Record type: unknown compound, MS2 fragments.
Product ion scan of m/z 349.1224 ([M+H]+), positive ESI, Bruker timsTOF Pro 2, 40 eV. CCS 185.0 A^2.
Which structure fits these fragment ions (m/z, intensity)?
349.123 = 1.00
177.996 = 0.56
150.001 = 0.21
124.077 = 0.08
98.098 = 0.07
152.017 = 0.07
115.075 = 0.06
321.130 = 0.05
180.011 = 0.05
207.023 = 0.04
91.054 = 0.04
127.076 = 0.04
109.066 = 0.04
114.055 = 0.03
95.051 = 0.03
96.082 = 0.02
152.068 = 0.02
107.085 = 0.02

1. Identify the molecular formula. C17H20N2O4S
2. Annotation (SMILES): O=C(c1cnc(-c2ccco2)s1)N1CCC2(CC1)CC(O)CCO2
